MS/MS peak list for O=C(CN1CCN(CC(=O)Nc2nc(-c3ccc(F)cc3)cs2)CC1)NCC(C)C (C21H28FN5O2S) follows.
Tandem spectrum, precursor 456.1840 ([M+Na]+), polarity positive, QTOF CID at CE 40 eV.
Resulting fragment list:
138.0915; 3 "C8H12NO+"
165.1003; 44 "C7H14N2NaO+"
179.1156; 4 "C8H16N2NaO+"
212.1793; 8
232.1425; 3 "C11H19N3NaO+"
234.1586; 52 "C11H21N3NaO+"
235.1499; 3
262.1545; 12
456.1847; 100 "C21H28FN5NaO2S+"
